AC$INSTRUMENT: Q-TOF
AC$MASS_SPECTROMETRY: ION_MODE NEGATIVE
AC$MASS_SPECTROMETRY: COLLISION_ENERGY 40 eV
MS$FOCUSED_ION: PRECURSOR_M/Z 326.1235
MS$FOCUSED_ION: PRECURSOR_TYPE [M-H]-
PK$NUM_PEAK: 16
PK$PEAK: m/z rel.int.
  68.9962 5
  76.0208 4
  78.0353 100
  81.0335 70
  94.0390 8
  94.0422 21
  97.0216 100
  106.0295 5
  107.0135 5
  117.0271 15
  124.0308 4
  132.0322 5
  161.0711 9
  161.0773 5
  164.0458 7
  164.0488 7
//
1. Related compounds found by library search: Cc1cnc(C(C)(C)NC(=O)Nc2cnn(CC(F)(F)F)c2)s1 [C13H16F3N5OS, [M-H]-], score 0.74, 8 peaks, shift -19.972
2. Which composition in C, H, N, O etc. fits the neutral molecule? C14H16F3N5O
3. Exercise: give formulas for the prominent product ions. 164.0458 C5H5F3N3-, 161.0711 C9H9N2O-, 124.0308 C5H3FN3-, 78.0353 C5H4N-, 68.9962 CF3-
4. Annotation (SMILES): CCC(NC(=O)Nc1cnn(CC(F)(F)F)c1)c1ccncc1
